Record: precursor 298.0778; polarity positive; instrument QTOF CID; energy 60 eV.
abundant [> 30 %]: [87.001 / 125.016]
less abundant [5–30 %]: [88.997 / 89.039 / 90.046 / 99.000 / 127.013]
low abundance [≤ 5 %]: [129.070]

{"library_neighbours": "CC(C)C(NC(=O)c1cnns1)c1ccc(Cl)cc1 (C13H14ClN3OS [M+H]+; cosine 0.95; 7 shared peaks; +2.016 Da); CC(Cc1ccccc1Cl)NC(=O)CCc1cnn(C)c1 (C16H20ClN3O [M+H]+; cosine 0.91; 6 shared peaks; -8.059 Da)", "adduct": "[M+H]+", "neutral_mass": "297.0703", "formula": "C13H16ClN3OS", "fragments": "125.016 C7H6Cl+; 90.046 C7H6+; 89.039 C7H5+; 87.001 C2H3N2S+", "smiles": "n1csc(CNC(C)(CO)Cc2ccc(Cl)cc2)n1"}
